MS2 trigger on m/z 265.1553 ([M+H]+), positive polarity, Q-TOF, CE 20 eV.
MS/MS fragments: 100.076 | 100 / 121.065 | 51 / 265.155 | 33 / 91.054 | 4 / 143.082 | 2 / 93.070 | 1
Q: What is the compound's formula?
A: C14H20N2O3
Q: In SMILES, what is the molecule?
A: O(C)c1ccccc1CNC(=O)CN1CCOCC1
